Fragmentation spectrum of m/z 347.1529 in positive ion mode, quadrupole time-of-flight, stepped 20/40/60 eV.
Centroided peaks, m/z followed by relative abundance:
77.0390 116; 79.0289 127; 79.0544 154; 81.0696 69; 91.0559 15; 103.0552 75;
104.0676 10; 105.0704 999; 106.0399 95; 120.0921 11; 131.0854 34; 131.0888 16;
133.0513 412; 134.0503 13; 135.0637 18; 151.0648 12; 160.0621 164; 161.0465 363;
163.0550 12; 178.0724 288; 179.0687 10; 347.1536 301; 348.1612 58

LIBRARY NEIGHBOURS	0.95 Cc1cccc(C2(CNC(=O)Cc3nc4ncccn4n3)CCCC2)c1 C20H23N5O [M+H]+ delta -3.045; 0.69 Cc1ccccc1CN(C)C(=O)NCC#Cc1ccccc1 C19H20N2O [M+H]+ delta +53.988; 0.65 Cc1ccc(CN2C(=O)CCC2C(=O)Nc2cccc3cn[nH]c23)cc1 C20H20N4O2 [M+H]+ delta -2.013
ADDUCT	[M+Na]+
FORMULA	C17H22F2N2O2
SMILES	CC(NC(=O)NC1C2CCOC2C1(C)C)c1ccc(F)c(F)c1
NAME	1-[1-(3,4-difluorophenyl)ethyl]-3-{7,7-dimethyl-2-oxabicyclo[3.2.0]heptan-6-yl}urea
